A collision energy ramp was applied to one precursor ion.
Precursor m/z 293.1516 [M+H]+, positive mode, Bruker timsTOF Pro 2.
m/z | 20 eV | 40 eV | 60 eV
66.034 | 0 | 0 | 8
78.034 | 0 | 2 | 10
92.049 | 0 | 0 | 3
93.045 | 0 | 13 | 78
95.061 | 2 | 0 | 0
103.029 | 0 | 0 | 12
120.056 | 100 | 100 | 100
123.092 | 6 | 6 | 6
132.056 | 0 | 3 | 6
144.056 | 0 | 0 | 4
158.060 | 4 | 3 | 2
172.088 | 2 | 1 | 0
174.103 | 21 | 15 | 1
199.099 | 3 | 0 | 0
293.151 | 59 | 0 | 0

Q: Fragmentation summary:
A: 174.103 C10H12N3+; 120.056 C6H6N3+; 103.029 C6H3N2+; 93.045 C5H5N2+
Q: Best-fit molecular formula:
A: C16H16N6
Q: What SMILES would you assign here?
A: CC(C)C(Nc1ccc(C#N)cn1)c1nnc2ccccn12
Q: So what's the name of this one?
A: 6-[(2-methyl-1-{[1,2,4]triazolo[4,3-a]pyridin-3-yl}propyl)amino]pyridine-3-carbonitrile
